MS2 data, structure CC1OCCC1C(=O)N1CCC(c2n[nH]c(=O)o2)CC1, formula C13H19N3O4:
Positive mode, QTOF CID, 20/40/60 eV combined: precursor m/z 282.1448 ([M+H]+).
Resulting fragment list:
large: 170.093 [C7H12N3O2+],196.072 [C8H10N3O3+],282.145 [C13H20N3O4+]
medium: 125.072 [C6H9N2O+],152.083 [C7H10N3O+],153.067 [C7H9N2O2+],168.078 [C7H10N3O2+],264.135 [C13H18N3O3+]
